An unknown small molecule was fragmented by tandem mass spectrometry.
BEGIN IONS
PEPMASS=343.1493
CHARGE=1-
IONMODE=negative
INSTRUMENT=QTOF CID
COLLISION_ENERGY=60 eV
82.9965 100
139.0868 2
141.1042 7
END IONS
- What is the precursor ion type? [M-H]-
- Neutral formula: C19H24N2O2S
- SMILES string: C(=O)(CNC(=O)Cc1ccccc1)NC(CC(C)C)c1cccs1
